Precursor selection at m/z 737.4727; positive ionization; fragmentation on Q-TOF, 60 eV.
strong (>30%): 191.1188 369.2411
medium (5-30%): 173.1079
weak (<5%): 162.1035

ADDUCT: [2M+H]+
NEUTRAL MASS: 368.2325
FORMULA: C20H28N6O
FRAGMENTS: 369.2411 C20H29N6O+, 191.1188 C11H15N2O+, 173.1079 C11H13N2+
GROUPS: amide, pyrazole
SMILES: Cn1cc(C(=O)NCc2nnc(C3CC3)n2C2CC2)c(C2CCCCC2)n1
